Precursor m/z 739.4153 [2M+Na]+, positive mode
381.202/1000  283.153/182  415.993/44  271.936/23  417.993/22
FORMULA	C18H26N6O2
GROUPS	alcohol, tertiary amine, piperidine
SMILES	Cc1noc(CC2(O)CCCN(Cc3nnc(C4CC4)n3C3CC3)C2)n1
NAME	1-[(4,5-dicyclopropyl-4H-1,2,4-triazol-3-yl)methyl]-3-[(3-methyl-1,2,4-oxadiazol-5-yl)methyl]piperidin-3-ol
INSTRUMENT	Bruker timsTOF Pro 2
COLLISION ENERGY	20/40/60 eV combined
CCS	260.9
